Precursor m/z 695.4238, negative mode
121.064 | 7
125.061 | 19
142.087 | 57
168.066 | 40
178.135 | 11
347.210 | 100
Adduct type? [2M-H]-. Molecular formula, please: C18H28N4O3. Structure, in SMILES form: CCC(C)n1ncc(NC(=O)NC2CCC(C(=O)O)CC2)c1C1CC1. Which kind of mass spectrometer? Bruker timsTOF Pro 2. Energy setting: 60 eV. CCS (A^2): 270.6.
